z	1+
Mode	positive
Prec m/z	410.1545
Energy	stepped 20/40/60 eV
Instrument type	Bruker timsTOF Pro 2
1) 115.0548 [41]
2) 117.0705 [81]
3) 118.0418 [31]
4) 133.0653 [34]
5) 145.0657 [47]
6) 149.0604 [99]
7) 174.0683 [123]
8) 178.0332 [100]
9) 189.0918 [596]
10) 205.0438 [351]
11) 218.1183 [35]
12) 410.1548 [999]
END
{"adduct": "[M+H]+", "formula": "C22H23N3O3S", "groups": "tertiary amine, benzene ring, pyrrolidine, thiophene, pyrimidine", "smiles": "O=c1[nH]c(CN2CCCC2c2ccc3c(c2)OCCO3)nc2sc3c(c12)CCC3"}
